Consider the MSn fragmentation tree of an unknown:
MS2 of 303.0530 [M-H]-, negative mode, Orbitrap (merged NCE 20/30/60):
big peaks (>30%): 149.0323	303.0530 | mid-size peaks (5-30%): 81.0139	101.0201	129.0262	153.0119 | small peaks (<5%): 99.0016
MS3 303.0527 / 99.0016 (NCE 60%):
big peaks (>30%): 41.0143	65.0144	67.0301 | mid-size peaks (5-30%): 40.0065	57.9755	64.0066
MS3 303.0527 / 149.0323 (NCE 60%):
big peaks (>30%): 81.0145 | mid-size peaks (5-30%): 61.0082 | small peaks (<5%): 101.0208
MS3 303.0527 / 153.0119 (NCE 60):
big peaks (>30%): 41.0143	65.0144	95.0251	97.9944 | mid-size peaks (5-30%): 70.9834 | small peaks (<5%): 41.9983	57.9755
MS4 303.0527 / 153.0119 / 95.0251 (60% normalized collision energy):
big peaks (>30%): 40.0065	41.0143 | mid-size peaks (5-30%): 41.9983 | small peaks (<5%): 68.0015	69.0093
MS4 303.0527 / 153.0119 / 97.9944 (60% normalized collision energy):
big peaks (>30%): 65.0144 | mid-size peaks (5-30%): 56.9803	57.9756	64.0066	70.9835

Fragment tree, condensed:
C11H10F3N4OS-, minus C8H7F3N2O gives C3H3N2S-
C11H10F3N4OS-, minus C6H6N2OS gives C5H4F3N2-
C11H10F3N4OS-, minus C5H5F3N2 gives C6H5N2OS-, minus C2H2S gives C4H3N2O-
C11H10F3N4OS-, minus C5H5F3N2 gives C6H5N2OS-, minus C3H3O gives C3H2N2S-
Formula: C11H11F3N4OS
Smiles: Cc1cc(C(F)(F)F)nn1CCC(=O)Nc1nccs1
